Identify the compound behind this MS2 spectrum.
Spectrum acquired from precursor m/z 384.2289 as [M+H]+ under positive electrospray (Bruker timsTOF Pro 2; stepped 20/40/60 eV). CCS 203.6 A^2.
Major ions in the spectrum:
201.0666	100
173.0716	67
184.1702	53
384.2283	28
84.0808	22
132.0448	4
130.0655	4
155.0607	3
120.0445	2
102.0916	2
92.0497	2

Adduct [M+H]+ -> M = 384.2289 - 1.0073 = 383.2216 Da
Within 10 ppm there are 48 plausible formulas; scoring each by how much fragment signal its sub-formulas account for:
C15H29N9OS +0.1 ppm, 99%
C14H31ClFN7O2 +1.2 ppm, 94%
C22H29N3O3 +1.9 ppm, 100%
Fragments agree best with C22H29N3O3, which has 10 rings plus double bonds and a +1.9 ppm error.
Candidate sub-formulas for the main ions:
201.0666 C11H9N2O2+, loss of C11H21NO
184.1702 C11H22NO+, loss of C11H8N2O2
173.0716 C10H9N2O+, loss of C12H21NO2
84.0808 C5H10N+, loss of C17H20N2O3; tetrahydropyridinium (piperidine type)
Everything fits O=C(CCc1nc2ccccc2c(=O)[nH]1)N1CCC(OC2CCCCC2)CC1, a C22H29N3O3 molecule.
